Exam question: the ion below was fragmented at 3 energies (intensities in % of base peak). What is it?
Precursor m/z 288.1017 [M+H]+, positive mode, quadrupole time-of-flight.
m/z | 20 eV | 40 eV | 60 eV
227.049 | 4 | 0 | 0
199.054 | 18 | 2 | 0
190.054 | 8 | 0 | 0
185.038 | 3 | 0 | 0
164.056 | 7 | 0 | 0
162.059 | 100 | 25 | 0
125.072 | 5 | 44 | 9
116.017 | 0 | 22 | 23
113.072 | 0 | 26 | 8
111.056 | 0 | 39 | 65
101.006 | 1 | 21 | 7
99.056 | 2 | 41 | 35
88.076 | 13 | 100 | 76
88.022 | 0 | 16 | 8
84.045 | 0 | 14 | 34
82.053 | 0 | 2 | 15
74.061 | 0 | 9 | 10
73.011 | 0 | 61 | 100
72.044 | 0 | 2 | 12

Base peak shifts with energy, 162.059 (C6H12NO2S+) first, then 73.011 (C3H5S+) at the top of the ramp.
fragments: 199.054 C8H11N2O2S+, 162.059 C6H12NO2S+, 125.072 C6H9N2O+, 116.017 C4H6NOS+, 113.072 C5H9N2O+, 111.056 C5H7N2O+, 101.006 C4H5OS+, 99.056 C4H7N2O+
formula: C11H17N3O4S
smiles: CON(C)C(=O)CSC(C)C(=O)Nc1cc(C)on1
